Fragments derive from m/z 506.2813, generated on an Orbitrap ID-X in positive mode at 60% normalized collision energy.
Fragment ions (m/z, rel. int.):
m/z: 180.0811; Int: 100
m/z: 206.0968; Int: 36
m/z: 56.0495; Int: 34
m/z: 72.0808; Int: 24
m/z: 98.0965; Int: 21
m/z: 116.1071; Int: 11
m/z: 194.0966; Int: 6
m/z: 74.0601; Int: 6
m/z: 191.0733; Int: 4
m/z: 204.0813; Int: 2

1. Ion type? [M+H]+
2. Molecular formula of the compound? C33H35N3O2
3. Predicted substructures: alcohol, secondary amine, benzene ring, indole
4. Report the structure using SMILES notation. CC(C)NCC(O)COC(Cn1c2ccccc2c2ccccc21)Cn1c2ccccc2c2ccccc21
